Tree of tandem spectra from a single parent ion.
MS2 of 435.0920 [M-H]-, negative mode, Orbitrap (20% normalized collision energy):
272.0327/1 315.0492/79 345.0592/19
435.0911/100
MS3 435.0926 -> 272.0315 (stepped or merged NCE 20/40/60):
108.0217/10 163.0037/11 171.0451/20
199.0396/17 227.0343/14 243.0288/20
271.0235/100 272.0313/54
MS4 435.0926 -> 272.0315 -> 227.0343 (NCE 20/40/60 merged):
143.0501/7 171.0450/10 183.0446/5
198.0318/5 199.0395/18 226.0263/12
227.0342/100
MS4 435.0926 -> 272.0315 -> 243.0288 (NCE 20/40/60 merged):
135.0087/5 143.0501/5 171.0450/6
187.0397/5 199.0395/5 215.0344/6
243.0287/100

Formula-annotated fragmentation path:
C20H19O11- -(C6H11O5)-> C14H8O6- -(CHO2)-> C13H7O4-
C20H19O11- -(C6H11O5)-> C14H8O6- -(CHO)-> C13H7O5-
Predicted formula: C20H20O11
Assigned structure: COc1c(O)ccc2c(=O)c3c(O)c(C4OC(CO)C(O)C(O)C4O)c(O)cc3oc12
Library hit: Irisxanthone
